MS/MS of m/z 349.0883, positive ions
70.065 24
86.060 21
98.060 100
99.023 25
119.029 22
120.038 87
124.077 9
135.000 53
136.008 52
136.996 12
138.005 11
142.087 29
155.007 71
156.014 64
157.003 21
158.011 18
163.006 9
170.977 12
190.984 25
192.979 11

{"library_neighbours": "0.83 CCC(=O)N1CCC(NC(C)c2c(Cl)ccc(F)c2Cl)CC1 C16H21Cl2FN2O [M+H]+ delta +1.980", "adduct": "[M+H]+", "formula": "C15H19Cl2FN2O2", "precursor_ion": "C15H20Cl2FN2O2+", "fragments": "155.007 C8H5ClF+, 120.038 C8H5F+, 98.060 C5H8NO+", "name": "1-(3-{[1-(2,4-dichloro-5-fluorophenyl)ethyl]amino}-2-hydroxypropyl)pyrrolidin-2-one", "smiles": "CC(NCC(O)CN1CCCC1=O)c1cc(F)c(Cl)cc1Cl", "instrument": "Bruker timsTOF Pro 2", "collision_energy": "60 eV", "ccs": "176.0"}
